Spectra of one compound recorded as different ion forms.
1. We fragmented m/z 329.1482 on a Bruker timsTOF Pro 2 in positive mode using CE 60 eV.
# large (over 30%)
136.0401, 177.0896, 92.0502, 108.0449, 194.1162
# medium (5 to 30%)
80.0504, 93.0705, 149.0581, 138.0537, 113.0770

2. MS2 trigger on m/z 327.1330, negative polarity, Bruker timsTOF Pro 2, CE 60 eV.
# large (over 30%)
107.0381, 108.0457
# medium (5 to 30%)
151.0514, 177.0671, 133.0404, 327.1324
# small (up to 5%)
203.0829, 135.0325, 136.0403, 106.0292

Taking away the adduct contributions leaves 328.1409 from 329.1482 as [M+H]+; 328.1403 from 327.1330 as [M-H]-.
1. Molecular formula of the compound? C16H19F3N2O2
2. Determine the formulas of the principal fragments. from the [M+H]+ precursor, 194.1162 C9H15F3N+, 177.0896 C9H12F3+, 149.0581 C7H8F3+, 136.0401 C7H6NO2+, 108.0449 C6H6NO+
3. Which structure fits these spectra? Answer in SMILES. Cc1cncc(C(=O)N2C3CCC2CC(CC(F)(F)F)C3)c1O
4. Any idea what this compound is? 3-methyl-5-[3-(2,2,2-trifluoroethyl)-8-azabicyclo[3.2.1]octane-8-carbonyl]pyridin-4-ol
